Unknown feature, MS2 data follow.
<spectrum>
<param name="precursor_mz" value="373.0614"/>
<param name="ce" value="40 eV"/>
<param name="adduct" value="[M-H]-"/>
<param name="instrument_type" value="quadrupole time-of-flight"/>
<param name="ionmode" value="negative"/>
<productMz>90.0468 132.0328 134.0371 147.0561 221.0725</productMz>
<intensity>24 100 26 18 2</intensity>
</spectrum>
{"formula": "C16H14N4O5S", "smiles": "COc1ccc(-n2nnnc2S(=O)(=O)Cc2cccc(C(=O)O)c2)cc1"}
